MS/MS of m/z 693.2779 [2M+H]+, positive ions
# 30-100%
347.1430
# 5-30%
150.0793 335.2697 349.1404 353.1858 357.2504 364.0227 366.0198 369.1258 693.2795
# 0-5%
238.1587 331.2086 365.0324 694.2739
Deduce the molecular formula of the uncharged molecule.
C18H22N2O3S
Identify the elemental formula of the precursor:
C36H45N4O6S2+
Key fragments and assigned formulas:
150.0793 C8H10N2O+
Give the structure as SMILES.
CCc1cccc(CC)c1S(=O)(=O)Nc1ccc(CC(N)=O)cc1
Instrument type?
Bruker timsTOF Pro 2
Which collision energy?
20 eV
Collision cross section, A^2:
256.4
